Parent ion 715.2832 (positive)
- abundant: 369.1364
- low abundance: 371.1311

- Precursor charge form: [2M+Na]+
- Molecular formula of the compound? C17H22N4O2S
- Instrument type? Bruker timsTOF Pro 2
- CE: 60 eV
- Collision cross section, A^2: 256.6
